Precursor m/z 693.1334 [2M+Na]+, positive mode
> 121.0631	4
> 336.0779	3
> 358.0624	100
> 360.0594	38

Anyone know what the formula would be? C17H15ClFNO3. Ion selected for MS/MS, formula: C34H30Cl2F2N2NaO6+. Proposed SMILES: COC(=O)CC(NC(=O)c1cc(Cl)ccc1F)c1ccccc1. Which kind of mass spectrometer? Bruker timsTOF Pro 2. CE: stepped 20/40/60 eV. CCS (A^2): 253.9.
